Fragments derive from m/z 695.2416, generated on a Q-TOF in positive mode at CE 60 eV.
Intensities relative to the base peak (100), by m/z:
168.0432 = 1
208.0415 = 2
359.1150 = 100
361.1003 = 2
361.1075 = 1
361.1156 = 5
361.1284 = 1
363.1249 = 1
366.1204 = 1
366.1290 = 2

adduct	[2M+Na]+
formula	C15H20N4O3S
precursor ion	C30H40N8NaO6S2+
fragments	359.1150 C15H20N4NaO3S+
groups	amide, alcohol, pyrrolidine, thiazole
smiles	Cc1noc(C2CC(O)CN2C(=O)c2csc(CC(C)C)n2)n1
